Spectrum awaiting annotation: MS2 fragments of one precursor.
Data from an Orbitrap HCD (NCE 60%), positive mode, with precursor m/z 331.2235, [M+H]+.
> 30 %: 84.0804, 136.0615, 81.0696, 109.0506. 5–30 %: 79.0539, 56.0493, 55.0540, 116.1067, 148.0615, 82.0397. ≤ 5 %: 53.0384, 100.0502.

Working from [M+H]+: M = 331.2235 - 1.0073 = 330.2162 Da.
Candidate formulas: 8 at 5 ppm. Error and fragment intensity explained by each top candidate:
C17H34N2S2 -0.4 ppm, 63%
C22H28F2 +1.0 ppm, 32%
C17H26N6O -1.8 ppm, 100%
C12H26F4N6 +2.2 ppm, 35%
C16H30N2O5 +2.3 ppm, 66%
The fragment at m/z 136.0615 argues against C16H30N2O5, since only C17H26N6O gives a fit, namely C5H6N5+.
C17H26N6O is favoured by the fragmentation data (-1.8 ppm; RDBE 8).
Assigned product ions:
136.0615 C5H6N5+, loss of C12H21NO
116.1067 C6H14NO+, loss of C11H13N5
84.0804 C5H10N+, loss of C12H17N5O; tetrahydropyridinium (piperidine type)
81.0696 C6H9+, loss of C11H18N6O
79.0539 C6H7+, loss of C11H20N6O
56.0493 C3H6N+, loss of C14H21N5O
55.0540 C4H7+, loss of C13H20N6O
We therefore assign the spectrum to COC1CCN(C2(CNc3cncc4ncnn34)CCCC2)CC1, a compound of formula C17H26N6O.
